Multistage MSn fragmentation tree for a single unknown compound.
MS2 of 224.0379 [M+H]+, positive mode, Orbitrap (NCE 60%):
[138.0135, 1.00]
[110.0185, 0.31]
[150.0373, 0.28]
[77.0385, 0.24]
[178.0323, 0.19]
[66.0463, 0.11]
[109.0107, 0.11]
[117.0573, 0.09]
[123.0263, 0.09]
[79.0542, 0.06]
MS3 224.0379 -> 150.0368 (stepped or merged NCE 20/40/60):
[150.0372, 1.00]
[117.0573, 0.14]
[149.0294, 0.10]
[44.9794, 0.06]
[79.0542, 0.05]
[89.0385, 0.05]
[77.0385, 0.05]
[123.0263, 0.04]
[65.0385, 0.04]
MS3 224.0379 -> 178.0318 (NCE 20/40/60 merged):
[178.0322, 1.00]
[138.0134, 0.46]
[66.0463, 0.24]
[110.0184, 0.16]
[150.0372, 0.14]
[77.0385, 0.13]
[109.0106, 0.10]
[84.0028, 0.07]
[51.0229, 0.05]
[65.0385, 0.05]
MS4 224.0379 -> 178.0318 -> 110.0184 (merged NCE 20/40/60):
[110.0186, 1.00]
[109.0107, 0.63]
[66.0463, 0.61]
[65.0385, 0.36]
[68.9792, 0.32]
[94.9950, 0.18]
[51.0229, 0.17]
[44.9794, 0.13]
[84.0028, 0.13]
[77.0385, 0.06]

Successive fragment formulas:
C10H10NO3S+ -(C2H2O3)-> C8H8NS+
C10H10NO3S+ -(CH2O2)-> C9H8NOS+
1. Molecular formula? C10H9NO3S
2. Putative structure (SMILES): Cc1sc(CC(=O)O)nc1-c1ccco1
